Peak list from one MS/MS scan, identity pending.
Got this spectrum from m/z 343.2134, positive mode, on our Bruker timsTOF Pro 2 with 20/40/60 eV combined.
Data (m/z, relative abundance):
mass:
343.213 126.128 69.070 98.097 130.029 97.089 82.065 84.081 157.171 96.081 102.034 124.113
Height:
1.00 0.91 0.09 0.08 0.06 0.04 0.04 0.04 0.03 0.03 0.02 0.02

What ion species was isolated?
[M+H]+
Anyone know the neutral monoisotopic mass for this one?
342.2056
What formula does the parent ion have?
C19H27N4O2+
Annotation, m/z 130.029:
C8H4NO+
Assigned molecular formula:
C19H26N4O2
Does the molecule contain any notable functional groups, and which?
amide, tertiary amine, nitrile, benzene ring, piperidine
What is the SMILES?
CCN1CCC(N(C)C(=O)CNC(=O)c2ccc(C#N)cc2)C(C)C1
